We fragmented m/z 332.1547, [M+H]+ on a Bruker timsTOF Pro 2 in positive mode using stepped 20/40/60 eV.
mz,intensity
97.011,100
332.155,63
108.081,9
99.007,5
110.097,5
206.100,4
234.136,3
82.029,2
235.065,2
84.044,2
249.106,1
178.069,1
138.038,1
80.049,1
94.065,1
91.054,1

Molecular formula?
C16H21N5OS
Groups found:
amide, secondary amine, piperidine, thiophene
Annotated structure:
Cn1cc(C(=O)N(Cc2ccsc2)C2CC23CCNCC3)nn1
